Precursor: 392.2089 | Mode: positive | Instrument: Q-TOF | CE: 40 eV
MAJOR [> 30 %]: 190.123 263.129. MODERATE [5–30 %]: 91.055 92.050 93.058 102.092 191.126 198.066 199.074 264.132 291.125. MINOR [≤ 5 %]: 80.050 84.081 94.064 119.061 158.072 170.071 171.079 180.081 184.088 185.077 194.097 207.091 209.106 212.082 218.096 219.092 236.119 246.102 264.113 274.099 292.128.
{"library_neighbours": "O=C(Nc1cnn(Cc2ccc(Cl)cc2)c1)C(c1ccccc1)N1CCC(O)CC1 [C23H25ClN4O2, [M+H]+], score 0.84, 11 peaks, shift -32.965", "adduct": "[M+H]+", "neutral_mass": "391.2008", "formula": "C22H25N5O2", "fragments": "291.125 C17H15N4O+, 263.129 C16H15N4+, 199.074 C13H11O2+, 190.123 C12H16NO+, 93.058 C6H7N+", "diagnostic_ions": "91.055 = benzyl/tropylium, 84.081 = tetrahydropyridinium (piperidine type)", "groups": "amide, alcohol, tertiary amine, benzene ring, pyridine, piperidine, pyrazole", "smiles": "O=C(Nc1cnn(Cc2ccccn2)c1)C(c1ccccc1)N1CCC(O)CC1"}
